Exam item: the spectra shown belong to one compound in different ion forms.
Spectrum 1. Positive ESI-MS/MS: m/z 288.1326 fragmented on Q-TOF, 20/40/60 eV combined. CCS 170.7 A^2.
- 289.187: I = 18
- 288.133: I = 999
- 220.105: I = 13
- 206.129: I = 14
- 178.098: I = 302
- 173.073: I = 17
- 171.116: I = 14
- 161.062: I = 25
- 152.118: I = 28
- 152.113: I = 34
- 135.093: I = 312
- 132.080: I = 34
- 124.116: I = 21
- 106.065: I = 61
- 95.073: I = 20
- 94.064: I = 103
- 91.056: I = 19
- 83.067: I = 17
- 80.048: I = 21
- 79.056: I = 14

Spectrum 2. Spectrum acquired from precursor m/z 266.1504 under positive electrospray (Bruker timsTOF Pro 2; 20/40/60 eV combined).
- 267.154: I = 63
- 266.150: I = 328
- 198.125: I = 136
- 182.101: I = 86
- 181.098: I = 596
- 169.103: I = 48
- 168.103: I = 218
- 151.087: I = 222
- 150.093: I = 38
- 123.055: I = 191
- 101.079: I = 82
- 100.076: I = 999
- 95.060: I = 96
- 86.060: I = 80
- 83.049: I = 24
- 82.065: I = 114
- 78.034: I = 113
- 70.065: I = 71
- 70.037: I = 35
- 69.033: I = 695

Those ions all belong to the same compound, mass 265.1434 from 288.1326 as [M+Na]+, 265.1431 from 266.1504 as [M+H]+.
formula	C13H19N3O3
fragments	from the [M+H]+ precursor, 181.098 C9H13N2O2+; 168.103 C9H14NO2+; 151.087 C8H11N2O+; 100.076 C5H10NO+; 69.033 C4H5O+
smiles	CCc1noc(C2(NC(=O)C3CC3)CCOCC2)n1
